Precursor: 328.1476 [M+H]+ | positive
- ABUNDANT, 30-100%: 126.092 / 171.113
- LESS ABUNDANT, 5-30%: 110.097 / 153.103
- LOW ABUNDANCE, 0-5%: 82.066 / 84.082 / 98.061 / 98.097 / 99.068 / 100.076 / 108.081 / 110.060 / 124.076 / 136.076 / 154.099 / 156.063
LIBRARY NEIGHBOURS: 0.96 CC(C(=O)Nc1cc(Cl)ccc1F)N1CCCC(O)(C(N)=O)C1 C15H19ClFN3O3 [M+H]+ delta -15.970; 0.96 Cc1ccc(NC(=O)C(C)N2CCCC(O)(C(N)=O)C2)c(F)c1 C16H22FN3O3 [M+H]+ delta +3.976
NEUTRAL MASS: 327.1394
FORMULA: C15H19F2N3O3
FRAGMENTS: 171.113 C8H15N2O2+, 153.103 C8H13N2O+, 136.076 C8H10NO+, 126.092 C7H12NO+, 110.097 C7H12N+
GROUPS: amide; alcohol; tertiary amine; benzene ring; piperidine; aryl fluoride
SMILES: CC(C(=O)Nc1cc(F)ccc1F)N1CCCC(O)(C(N)=O)C1
INSTRUMENT: Bruker timsTOF Pro 2
COLLISION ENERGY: 40 eV
CCS: 177.6
